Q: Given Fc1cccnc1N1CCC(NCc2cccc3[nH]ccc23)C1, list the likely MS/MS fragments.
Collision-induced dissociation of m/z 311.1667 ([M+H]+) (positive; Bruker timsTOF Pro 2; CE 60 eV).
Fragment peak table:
m/e: 77.0387,103.0545,128.0501,130.0654
Relative intensity: 13,18,4,100
Collision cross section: 170.4
